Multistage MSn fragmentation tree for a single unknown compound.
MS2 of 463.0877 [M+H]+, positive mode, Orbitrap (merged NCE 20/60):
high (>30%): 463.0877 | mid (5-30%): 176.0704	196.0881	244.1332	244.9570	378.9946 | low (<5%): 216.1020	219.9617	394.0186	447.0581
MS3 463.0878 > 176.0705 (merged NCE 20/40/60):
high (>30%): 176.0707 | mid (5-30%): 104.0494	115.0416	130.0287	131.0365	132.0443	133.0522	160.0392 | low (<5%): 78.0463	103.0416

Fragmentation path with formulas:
C21H24IN2O2+ -(C11H14IN)-> C10H10NO2+
1. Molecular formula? C21H23IN2O2
2. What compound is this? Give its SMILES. c1c(OC)c(OC)cc2c1C(Nc1ccc(I)cc1)=NC1(CCCC1)C2
